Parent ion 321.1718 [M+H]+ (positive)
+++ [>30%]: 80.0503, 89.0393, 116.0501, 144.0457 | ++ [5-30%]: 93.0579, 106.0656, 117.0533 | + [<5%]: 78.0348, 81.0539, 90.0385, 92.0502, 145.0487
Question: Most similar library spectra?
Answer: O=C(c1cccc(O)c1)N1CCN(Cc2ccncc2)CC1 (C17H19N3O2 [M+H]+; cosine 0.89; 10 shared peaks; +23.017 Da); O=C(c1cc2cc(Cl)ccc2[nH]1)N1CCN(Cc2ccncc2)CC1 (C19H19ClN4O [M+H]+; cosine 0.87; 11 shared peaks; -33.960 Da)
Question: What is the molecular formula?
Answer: C19H20N4O
Question: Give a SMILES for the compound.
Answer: Cc1cc(C#N)ccc1C(=O)N1CCN(Cc2ccncc2)CC1
Question: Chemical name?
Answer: 3-methyl-4-{4-[(pyridin-4-yl)methyl]piperazine-1-carbonyl}benzonitrile
Question: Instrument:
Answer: Bruker timsTOF Pro 2
Question: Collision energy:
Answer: 60 eV
Question: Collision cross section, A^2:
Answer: 195.4
